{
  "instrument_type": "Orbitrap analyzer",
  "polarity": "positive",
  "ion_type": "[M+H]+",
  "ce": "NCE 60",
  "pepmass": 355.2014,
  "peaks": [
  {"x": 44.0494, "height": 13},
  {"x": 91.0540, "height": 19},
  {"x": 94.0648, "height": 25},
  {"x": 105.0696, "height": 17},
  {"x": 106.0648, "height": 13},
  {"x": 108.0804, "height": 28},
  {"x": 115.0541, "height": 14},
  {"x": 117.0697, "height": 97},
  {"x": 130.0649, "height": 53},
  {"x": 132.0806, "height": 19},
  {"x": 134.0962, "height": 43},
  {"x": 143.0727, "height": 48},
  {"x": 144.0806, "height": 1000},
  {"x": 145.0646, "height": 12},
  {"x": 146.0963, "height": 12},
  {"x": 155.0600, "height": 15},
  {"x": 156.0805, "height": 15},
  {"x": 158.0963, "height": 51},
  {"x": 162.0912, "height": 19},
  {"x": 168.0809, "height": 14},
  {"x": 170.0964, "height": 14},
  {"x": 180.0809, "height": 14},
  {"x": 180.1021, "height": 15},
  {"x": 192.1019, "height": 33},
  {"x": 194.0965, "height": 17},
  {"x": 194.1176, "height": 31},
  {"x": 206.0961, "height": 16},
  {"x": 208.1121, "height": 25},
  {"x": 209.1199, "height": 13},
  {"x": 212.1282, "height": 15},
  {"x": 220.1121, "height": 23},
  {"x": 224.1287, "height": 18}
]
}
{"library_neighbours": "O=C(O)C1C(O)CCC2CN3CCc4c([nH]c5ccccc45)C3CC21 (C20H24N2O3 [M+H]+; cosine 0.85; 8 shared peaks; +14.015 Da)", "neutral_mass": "354.1943", "formula": "C21H26N2O3", "class": "Alkaloids and derivatives > Yohimbine alkaloids", "np_class": "Alkaloids > Tryptophan alkaloids", "smiles": "COC(=O)C1C(O)CCC2CN3CCc4c([nH]c5ccccc45)C3CC21", "name": ".beta.-Yohimbine", "reported_from": "Catharanthus roseus, Rauvolfia serpentina and 36 more"}
